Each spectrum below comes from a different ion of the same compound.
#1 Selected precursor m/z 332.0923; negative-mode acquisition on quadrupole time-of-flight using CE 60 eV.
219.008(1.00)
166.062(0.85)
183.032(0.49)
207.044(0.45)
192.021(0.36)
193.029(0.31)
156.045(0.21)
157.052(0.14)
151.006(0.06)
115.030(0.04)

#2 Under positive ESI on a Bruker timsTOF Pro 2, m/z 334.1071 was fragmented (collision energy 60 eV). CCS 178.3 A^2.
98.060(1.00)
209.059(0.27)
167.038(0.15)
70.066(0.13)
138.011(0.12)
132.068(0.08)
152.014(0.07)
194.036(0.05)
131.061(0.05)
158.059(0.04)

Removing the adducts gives 333.0996 from 332.0923 as [M-H]-; 333.0998 from 334.1071 as [M+H]+.
Formula	C15H16ClN5O2
Fragments	from the [M+H]+ precursor, 194.036 C11H4N3O+, 98.060 C5H8NO+, 70.066 C4H8N+
Smiles	Cn1nc(-c2ccccc2Cl)nc1NC(=O)C1CCC(=O)N1C
Name	(2R)-N-[3-(2-chlorophenyl)-1-methyl-1H-1,2,4-triazol-5-yl]-1-methyl-5-oxopyrrolidine-2-carboxamide
